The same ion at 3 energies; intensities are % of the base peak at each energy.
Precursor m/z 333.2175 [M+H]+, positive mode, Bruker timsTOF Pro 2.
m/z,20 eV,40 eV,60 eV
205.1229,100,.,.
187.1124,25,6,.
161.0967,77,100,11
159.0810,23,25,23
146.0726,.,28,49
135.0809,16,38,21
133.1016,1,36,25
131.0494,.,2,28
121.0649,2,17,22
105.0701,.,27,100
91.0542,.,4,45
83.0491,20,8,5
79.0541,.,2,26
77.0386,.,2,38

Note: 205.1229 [C13H17O2+] is the top peak at low CE, replaced by 105.0701 [C8H9+] once the energy is high.
Fragments: 205.1229 C13H17O2+, 187.1124 C13H15O+, 161.0967 C11H13O+, 159.0810 C11H11O+, 146.0726 C10H10O+, 135.0809 C9H11O+, 133.1016 C10H13+, 131.0494 C9H7O+
Formula: C19H28N2O3
Name: 3-cyclobutyl-3-methyl-1-({4-methyl-2-[(oxolan-2-yl)methoxy]phenyl}methyl)urea
Smiles: Cc1ccc(CNC(=O)N(C)C2CCC2)c(OCC2CCCO2)c1
